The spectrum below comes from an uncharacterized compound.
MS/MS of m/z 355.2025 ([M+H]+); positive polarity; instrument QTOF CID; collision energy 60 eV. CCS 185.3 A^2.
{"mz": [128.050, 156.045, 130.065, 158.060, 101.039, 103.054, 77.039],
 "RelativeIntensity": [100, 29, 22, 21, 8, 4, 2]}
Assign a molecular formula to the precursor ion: C21H27N2O3+. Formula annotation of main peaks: 156.045 C10H6NO+, 130.065 C9H8N+, 128.050 C9H6N+. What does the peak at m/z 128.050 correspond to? C9H6N+. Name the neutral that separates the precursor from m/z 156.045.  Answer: C11H21NO2. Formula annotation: C21H26N2O3. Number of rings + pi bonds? 10. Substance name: 3-{4-[(oxan-2-yl)methoxy]piperidine-1-carbonyl}quinoline. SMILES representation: O=C(c1cnc2ccccc2c1)N1CCC(OCC2CCCCO2)CC1.
